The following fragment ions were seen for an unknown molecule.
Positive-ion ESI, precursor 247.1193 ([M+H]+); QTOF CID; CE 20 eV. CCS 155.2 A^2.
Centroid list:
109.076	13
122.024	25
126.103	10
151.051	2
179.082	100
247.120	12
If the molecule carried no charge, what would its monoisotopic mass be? 246.1117. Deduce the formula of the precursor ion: C12H15N4O2+. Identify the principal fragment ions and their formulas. 179.082 C9H11N2O2+; 126.103 C6H12N3+; 122.024 C6H4NO2+; 109.076 C6H9N2+. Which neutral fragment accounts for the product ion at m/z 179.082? C3H4N2. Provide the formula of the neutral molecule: C12H14N4O2. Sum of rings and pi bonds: 8. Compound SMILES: O=C(NCCCn1cccn1)c1ccc(O)nc1.
